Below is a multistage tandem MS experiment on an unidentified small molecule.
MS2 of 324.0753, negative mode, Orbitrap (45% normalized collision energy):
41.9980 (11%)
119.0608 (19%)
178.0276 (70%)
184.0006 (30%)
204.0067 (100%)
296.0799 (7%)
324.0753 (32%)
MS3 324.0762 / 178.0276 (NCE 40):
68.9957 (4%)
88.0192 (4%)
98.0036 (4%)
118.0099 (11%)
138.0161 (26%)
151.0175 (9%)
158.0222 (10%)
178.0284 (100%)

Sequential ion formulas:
C15H10F4N3O-, minus C8H6N2O gives C7H4F4N-
ADDUCT	[M-H]-
FORMULA	C15H11F4N3O
NAME	6-Cyclopropyl-N-[4-fluoro-3-(trifluoromethyl)phenyl]pyrimidine-4-carboxamide
SMILES	O=C(Nc1ccc(F)c(C(F)(F)F)c1)c1cc(C2CC2)ncn1
